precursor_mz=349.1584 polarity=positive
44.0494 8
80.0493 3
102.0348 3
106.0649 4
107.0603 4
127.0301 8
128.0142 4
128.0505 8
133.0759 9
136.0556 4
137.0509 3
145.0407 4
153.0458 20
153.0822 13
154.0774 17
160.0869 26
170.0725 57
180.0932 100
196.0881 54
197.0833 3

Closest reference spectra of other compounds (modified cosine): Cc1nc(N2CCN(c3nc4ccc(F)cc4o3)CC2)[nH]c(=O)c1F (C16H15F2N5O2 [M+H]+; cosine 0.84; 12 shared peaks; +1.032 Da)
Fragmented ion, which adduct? [M+H]+
exact_mass_neutral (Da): 348.1510
Candidate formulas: C16H18F2N6O (+0.3 ppm), C26H20O (-0.8 ppm), C18H24N2O3S (+1.0 ppm), C14H23F2N4O2P (-4.4 ppm); 36 CHNOPSFCl formulas within 5 ppm
Give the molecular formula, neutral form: C16H18F2N6O
Assign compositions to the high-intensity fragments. 196.0881 C9H11FN3O+, 180.0932 C9H11FN3+, 170.0725 C7H9FN3O+
Which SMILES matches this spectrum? Cc1nc(N2CCN(c3ncnc(C4CC4)c3F)CC2)[nH]c(=O)c1F
Name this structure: 2-[4-(6-cyclopropyl-5-fluoropyrimidin-4-yl)piperazin-1-yl]-5-fluoro-6-methyl-3,4-dihydropyrimidin-4-one
Which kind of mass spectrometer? Orbitrap ID-X
Which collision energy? NCE 60%
